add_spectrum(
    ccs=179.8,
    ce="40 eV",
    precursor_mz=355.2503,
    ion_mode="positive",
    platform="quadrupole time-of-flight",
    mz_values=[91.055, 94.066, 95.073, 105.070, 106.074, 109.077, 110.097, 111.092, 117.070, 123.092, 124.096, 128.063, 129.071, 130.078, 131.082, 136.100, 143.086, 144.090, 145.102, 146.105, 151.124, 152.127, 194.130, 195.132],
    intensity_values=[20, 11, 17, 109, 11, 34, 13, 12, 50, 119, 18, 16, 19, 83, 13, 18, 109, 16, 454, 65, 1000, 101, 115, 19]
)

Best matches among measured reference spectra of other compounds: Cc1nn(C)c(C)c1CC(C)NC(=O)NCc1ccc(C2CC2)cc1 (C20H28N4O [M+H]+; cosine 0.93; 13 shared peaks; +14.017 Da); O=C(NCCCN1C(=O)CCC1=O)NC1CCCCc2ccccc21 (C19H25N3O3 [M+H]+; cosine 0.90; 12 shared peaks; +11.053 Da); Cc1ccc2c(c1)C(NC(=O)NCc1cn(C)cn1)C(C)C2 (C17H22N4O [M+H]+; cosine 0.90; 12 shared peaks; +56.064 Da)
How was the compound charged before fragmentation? [M+H]+
What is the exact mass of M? 354.2420
Possible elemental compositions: C11H31FN10S (-2.2 ppm), C21H30N4O (+3.0 ppm), C17H35FO6 (+3.5 ppm), C13H34N6O3S (+4.8 ppm), C17H36ClFN2O2 (-5.4 ppm); 22 CHNOPSFCl formulas within 10 ppm
Neutral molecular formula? C21H30N4O
Identify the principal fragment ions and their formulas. 151.124 C9H15N2+, 145.102 C11H13+, 123.092 C7H11N2+
functional_groups: urea, benzene ring, pyrazole
Q: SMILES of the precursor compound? Cc1ccc(CC2CN(C(=O)NC(C)Cc3c(C)nn(C)c3C)C2)cc1
